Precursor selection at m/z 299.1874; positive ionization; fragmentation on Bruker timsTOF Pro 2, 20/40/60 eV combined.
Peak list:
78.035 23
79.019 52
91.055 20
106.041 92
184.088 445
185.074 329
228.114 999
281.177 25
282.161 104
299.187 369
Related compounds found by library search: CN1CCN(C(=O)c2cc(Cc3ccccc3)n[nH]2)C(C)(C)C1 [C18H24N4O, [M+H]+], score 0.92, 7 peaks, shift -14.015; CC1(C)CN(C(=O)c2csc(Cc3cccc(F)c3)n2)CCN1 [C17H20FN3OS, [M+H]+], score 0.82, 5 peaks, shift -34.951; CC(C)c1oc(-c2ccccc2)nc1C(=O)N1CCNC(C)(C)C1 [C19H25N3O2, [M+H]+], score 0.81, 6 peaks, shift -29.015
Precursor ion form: [M+H]+
exact_mass_neutral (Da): 298.1794
Formulas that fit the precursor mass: C17H22N4O (+2.6 ppm), C9H26N6O3S (+4.7 ppm), C12H22F4N4 (+6.9 ppm), C13H28ClFN2O2 (-7.4 ppm), C14H28F2O2S (+7.8 ppm); 17 CHNOPSFCl formulas within 10 ppm
Neutral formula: C17H22N4O
Which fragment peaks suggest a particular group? 91.055 = benzyl/tropylium
Tentative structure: CC1(C)CN(C(=O)c2cc(Cc3ccccc3)n[nH]2)CCN1
Annotated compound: 1-(3-benzyl-1H-pyrazole-5-carbonyl)-3,3-dimethylpiperazine
